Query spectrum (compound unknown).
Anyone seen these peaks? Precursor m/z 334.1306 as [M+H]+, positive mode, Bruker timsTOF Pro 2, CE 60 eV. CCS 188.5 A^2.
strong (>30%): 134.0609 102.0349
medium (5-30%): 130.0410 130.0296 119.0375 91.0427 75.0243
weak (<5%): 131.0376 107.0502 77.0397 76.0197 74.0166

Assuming [M+H]+, what neutral mass results? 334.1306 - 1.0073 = 333.1233 Da.
formula_candidates=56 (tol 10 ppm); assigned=C18H15N5O2; error=+2.2 ppm; rdbe=14
What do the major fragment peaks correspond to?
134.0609 C8H8NO+, loss of C10H8N4O
130.0410 C7H4N3+, loss of C11H12N2O2
130.0296 C8H4NO+, loss of C10H12N4O
102.0349 C7H4N+, loss of C11H12N4O2
91.0427 C6H5N+, loss of C12H11N4O2
75.0243 C6H3+, loss of C12H13N5O2
Fragment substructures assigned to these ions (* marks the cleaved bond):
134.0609 *CNC(=O)c1ccc(*)cc1
130.0296 *C(=O)c1ccc(C#N)cc1
102.0349 *c1ccc(C#N)cc1
Correct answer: COc1ccc(-c2nc(CNC(=O)c3ccc(C#N)cc3)n[nH]2)cc1 with formula C18H15N5O2
